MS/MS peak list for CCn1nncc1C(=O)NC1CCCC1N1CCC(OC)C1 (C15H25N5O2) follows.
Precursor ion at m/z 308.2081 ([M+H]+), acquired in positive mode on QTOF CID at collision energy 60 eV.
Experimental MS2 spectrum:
67.054 75
68.013 100
70.065 55
84.081 60
96.019 50
108.081 45
124.051 78
136.112 54
Collision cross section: 175.8
